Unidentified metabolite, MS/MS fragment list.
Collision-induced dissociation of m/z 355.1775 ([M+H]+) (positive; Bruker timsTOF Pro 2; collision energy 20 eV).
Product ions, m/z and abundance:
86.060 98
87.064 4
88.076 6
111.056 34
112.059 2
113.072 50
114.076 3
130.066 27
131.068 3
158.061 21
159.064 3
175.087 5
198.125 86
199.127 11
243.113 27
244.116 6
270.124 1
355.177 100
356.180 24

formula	C19H22N4O3
smiles	CC(C)c1nnc(C2COCCN2C(=O)CCc2ccc(C#N)cc2)o1
